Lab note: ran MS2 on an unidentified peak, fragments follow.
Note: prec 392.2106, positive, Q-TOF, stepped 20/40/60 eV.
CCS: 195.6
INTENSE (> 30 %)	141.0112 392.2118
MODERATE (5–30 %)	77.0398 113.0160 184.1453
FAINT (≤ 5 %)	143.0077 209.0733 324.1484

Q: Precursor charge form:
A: [M+H]+
Q: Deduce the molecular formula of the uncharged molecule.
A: C21H30ClN3O2
Q: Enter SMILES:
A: Clc1ccc(OC2CCCC2)c(CN2CCC(N3CCCNC3=O)CC2)c1
